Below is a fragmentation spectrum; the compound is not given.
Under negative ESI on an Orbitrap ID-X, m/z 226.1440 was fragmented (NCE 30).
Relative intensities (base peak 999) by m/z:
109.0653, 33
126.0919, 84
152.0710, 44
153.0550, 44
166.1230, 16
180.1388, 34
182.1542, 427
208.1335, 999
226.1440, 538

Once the [M-H]- adduct is accounted for, M = 226.1440 + 1.0073 = 227.1513 Da.
Only C12H21NO3 satisfies the 5 ppm criterion, deviating by -3.8 ppm (RDBE 3).
Product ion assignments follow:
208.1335 C12H18NO2-, loss of water (H2O)
182.1542 C11H20NO-, loss of carbon dioxide (CO2)
153.0550 C8H9O3-, loss of C4H11N
152.0710 C8H10NO2-, loss of C4H10O
126.0919 C7H12NO-, loss of C5H8O2
Parts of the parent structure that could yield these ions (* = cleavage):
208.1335 *C(=O)C1(CC(=O)NC(C)(C)C)CCCC1
182.1542 *C1(CC(=O)NC(C)(C)C)CCCC1
153.0550 *C(=O)CC1(C(=O)O)CCCC1
152.0710 *NC(=O)CC1(C(*)=O)CCCC1
The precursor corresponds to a C12H21NO3 species with structure CC(C)(C)NC(=O)CC1(C(=O)O)CCCC1.
